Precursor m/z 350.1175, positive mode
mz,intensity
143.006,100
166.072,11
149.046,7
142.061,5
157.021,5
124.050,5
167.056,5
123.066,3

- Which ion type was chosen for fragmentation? [M+H]+
- what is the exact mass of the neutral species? 349.1106
- Candidate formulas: C16H17ClFN5O (-1.0 ppm), C21H16FNO3 (-3.4 ppm), C19H15F4NO (+3.6 ppm), C12H18F2N5O3P (-3.7 ppm); 44 CHNOPSFCl formulas within 5 ppm
- Elemental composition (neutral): C16H17ClFN5O
- Annotate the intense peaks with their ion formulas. 166.072 C6H8N5O+, 149.046 C6H5N4O+, 143.006 C7H5ClF+
- Structure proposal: CC(C)C(Nc1nc2c(cnn2C)c(=O)[nH]1)c1ccc(Cl)cc1F
- Instrument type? Orbitrap ID-X
- CE: 60% (normalized)
